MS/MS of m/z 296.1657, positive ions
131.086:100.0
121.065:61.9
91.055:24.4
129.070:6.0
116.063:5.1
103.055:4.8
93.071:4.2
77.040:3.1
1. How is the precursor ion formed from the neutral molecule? [M+H]+
2. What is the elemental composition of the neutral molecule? C19H21NO2
3. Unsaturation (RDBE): 10
4. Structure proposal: CC(C(=O)NC1CCCc2ccccc21)c1cccc(O)c1
5. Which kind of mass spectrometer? Bruker timsTOF Pro 2
6. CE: 40 eV
